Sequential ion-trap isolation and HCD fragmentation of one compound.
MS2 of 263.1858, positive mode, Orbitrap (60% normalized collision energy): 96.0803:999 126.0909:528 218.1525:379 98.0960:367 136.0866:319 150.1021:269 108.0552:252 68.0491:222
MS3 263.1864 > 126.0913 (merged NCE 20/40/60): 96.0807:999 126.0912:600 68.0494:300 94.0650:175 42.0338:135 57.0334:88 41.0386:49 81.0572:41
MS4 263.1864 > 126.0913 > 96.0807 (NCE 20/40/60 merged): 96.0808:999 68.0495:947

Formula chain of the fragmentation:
C14H23N4O+ -(C7H11N3)-> C7H12NO+ -(CH2O)-> C6H10N+
{"adduct": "[M+H]+", "formula": "C14H22N4O", "smiles": "CC1CN(C2COC2)CC(C)N1c1ccc(N)nc1"}
